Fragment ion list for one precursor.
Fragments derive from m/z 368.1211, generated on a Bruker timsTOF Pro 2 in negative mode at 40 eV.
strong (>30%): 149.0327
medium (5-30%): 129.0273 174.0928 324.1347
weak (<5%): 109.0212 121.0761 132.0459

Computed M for [M-H]-: 368.1211 + 1.0073 = 369.1284
Mass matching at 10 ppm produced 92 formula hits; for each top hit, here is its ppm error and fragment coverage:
C10H15F4N9O2 -0.3 ppm, 100%
C15H23N5O2S2 -2.5 ppm, 100%
C17H18F3N3O3 -4.5 ppm, 100%
C17H18F3N3O3 and C10H15F4N9O2 explain the fragments about equally well. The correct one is C17H18F3N3O3 (-4.5 ppm, RDBE 9).
Explaining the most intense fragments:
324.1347 C16H17F3N3O-, loss of carbon dioxide (CO2)
174.0928 C11H12NO-, loss of C6H5F3N2O2
149.0327 C5H4F3N2-, loss of C12H13NO3
129.0273 C5H3F2N2-, loss of C12H14FNO3
Bond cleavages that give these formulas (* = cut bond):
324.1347 *Cc1cccc(NC(=O)C(C)(C)n2cc(C)c(C(F)(F)F)n2)c1
174.0928 *Cc1cccc(NC(=O)C(*)(C)C)c1
149.0327 *n1cc(C)c(C(F)(F)F)n1
Identified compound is 2-(3-{2-methyl-2-[4-methyl-3-(trifluoromethyl)-1H-pyrazol-1-yl]propanamido}phenyl)acetic acid; C17H18F3N3O3; Cc1cn(C(C)(C)C(=O)Nc2cccc(CC(=O)O)c2)nc1C(F)(F)F
